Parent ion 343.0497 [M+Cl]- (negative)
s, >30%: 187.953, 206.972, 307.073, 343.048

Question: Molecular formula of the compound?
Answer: C12H15F3N2O2S
Question: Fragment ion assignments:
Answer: 307.073 C12H14F3N2O2S-
Question: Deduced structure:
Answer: N(C(=O)N1CCC(O)(C(F)(F)F)CC1)c1cscc1C
Question: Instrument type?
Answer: Orbitrap ID-X
Question: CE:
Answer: NCE 20%
